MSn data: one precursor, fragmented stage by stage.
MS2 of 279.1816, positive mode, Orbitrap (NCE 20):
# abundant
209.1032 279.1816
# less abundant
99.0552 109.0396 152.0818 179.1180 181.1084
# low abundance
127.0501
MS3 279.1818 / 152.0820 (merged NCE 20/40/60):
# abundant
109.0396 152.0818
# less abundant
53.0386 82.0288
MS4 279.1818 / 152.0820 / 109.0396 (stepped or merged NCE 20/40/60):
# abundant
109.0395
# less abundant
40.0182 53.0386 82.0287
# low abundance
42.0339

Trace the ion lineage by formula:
C14H23N4O2+, minus C7H13NO gives C7H10N3O+, minus C2H5N gives C5H5N2O+
Question: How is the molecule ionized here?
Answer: [M+H]+
Question: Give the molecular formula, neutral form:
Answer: C14H22N4O2
Question: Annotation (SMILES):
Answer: CCC(CC)n1ncc(C(=O)N2CCNC(=O)C2)c1C
